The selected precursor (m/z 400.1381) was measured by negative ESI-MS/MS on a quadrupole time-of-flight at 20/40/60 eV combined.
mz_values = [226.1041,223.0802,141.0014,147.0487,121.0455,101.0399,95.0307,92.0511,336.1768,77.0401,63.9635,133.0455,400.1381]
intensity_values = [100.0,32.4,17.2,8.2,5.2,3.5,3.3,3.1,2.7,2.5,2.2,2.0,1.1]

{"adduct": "[M-H]-", "formula": "C22H24FNO3S", "fragments": "226.1041 C15H13FN-; 223.0802 C12H15O2S-; 147.0487 C6H11O2S-; 141.0014 C6H5O2S-; 121.0455 C8H6F-; 101.0399 C8H5-; 95.0307 C6H4F-", "smiles": "O=C(NC1CC1c1cccc(F)c1)C1(S(=O)(=O)c2ccccc2)CCCCC1"}
